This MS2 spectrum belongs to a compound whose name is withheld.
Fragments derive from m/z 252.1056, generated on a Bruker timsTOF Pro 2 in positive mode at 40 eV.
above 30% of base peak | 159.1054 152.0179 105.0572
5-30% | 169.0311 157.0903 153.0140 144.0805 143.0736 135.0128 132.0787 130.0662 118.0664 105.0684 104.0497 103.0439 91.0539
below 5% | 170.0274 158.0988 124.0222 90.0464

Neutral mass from [M+H-NH3]+: 252.1056 + 16.0193 = 268.1249 Da.
Q: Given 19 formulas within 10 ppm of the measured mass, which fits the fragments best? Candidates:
C11H14F2N6 +0.3 ppm, 85%
C13H20N2O2S +1.2 ppm, 93%
C8H15F3N6O -4.0 ppm, 85%
m/z 135.0128 -> C7H5NS+ (from C13H20N2O2S); no match within C11H14F2N6.
C13H20N2O2S was retained as the molecular formula: +1.2 ppm, RDBE 5, best fragment agreement.
Assign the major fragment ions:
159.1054 C11H13N+, loss of C2H5O2S
157.0903 C11H11N+, loss of C2H7O2S
152.0179 C7H6NOS+, loss of C6H12O
130.0662 C9H8N+, loss of C4H10O2S
105.0572 C7H7N+, loss of C6H11O2S
Give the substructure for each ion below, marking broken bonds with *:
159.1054 *c1ccc(N2CCC(*)CC2)cc1
157.0903 *c1ccc(N2CCC(*)CC2)cc1
All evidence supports C13H20N2O2S with the connectivity c1cc(N2CCC(N)CC2)ccc1S(=O)(=O)CC.
